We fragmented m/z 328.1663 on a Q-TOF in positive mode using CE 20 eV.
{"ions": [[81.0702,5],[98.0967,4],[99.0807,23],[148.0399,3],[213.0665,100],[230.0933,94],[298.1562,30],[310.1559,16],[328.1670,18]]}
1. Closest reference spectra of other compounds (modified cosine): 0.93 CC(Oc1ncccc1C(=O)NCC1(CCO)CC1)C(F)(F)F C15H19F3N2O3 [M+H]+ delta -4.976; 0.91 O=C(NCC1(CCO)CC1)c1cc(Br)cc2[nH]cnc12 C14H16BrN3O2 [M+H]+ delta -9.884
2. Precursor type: [M+H]+
3. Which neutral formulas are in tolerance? C18H21N3O3 (+2.2 ppm), C16H26NO4P (-2.8 ppm), C15H25ClF3NO (+4.1 ppm), C13H27F2N3S2 (-7.4 ppm), C11H26FN5OS2 (+8.4 ppm); 36 CHNOPSFCl formulas within 10 ppm
4. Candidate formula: C18H21N3O3
5. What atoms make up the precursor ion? C18H22N3O3+
6. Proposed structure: O=C(NCC1(CCO)CC1)c1ccc(-c2nc(C3CC3)no2)cc1
